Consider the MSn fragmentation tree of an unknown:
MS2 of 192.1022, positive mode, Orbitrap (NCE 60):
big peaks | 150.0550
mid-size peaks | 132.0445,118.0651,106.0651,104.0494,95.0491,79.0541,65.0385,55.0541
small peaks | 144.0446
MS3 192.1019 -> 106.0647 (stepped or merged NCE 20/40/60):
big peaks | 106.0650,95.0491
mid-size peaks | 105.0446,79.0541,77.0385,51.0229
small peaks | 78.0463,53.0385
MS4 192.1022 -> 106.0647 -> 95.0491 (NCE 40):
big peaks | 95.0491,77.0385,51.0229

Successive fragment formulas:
C11H14NO2+ -(C4H6O2)-> C7H8N+
Q: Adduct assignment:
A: [M+H]+
Q: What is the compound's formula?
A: C11H13NO2
Q: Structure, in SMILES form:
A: O=C(O)c1cccc(N2CCCC2)c1
